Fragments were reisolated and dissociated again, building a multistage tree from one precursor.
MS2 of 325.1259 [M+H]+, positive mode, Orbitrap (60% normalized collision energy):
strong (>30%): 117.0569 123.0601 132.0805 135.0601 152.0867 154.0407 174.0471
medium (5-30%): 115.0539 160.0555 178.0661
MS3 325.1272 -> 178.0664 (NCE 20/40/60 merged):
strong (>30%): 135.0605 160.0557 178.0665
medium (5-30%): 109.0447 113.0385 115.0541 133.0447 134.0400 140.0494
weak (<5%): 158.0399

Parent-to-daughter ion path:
C15H16F3N4O+ -(C5H7F2N3)-> C10H9FNO+
- Give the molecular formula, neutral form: C15H15F3N4O
- Inferred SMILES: O=C(Nc1ccn(CC(F)F)n1)N1CCc2cc(F)ccc2C1
